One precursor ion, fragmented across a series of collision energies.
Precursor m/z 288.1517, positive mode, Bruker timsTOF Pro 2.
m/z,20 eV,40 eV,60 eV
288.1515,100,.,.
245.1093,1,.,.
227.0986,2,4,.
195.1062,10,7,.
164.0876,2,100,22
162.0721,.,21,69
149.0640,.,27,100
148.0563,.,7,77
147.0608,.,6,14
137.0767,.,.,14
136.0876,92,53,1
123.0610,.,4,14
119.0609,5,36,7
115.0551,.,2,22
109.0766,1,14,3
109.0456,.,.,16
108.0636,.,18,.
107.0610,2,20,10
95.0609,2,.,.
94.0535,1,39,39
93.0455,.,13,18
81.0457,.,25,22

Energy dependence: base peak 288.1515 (C16H19FN3O+) at low CE -> 149.0640 (C9H8FN+) at high CE.
1. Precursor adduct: [M+H]+
2. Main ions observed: 164.0876 C10H11FN+; 162.0721 C10H9FN+; 149.0640 C9H8FN+; 148.0563 C9H7FN+; 147.0608 C10H8F+; 137.0767 C9H10F+; 123.0610 C8H8F+; 119.0609 C7H7N2+
3. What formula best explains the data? C16H18FN3O
4. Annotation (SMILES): Cc1cc(C2CN(Cc3ncccn3)CCO2)ccc1F
5. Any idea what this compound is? 2-(4-fluoro-3-methylphenyl)-4-[(pyrimidin-2-yl)methyl]morpholine
